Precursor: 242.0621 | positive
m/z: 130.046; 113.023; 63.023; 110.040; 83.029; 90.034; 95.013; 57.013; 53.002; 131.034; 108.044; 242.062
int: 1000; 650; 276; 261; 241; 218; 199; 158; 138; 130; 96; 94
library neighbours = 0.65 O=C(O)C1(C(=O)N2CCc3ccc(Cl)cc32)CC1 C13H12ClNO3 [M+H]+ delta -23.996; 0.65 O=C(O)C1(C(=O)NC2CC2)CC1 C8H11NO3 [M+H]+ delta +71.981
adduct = [M+H]+
candidate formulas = C8H14Cl2FN3 (-0.2 ppm), C11H9F2NO3 (-0.9 ppm), C7H8FN7S (+1.0 ppm), C14H8FNO2 (+3.8 ppm); 10 CHNOPSFCl formulas within 5 ppm
formula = C11H9F2NO3
fragments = 130.046 C6H6F2N+; 113.023 C5H5O3+; 110.040 C6H5FN+; 95.013 C5H3O2+; 90.034 C6H4N+; 53.002 C3HO+
groups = carboxylic acid; amide; benzene ring; aryl fluoride
smiles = O=C(O)C1(C(=O)Nc2c(F)cccc2F)CC1
instrument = Orbitrap ID-X, MSn scans merged into one pseudo-MS2
collision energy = stepped or merged NCE 15/20/40/60
